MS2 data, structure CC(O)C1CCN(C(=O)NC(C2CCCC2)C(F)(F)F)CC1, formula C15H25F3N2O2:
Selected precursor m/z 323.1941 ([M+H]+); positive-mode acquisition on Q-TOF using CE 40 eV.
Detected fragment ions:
(70.0662 135)(C4H8N+) (83.0861 127)(C6H11+) (95.0865 48)(C7H11+) (111.0608 79)(C7H8F+) (112.1130 1000)(C7H14N+) (130.1235 446)(C7H16NO+) (131.0676 101)(C7H9F2+) (203.1000 30)
